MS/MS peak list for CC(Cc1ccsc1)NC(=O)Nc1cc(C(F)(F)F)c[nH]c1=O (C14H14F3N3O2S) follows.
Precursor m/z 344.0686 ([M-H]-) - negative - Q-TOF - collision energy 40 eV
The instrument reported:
m/z 135.000/6;157.022/64;177.028/95;183.002/24;203.007/100.
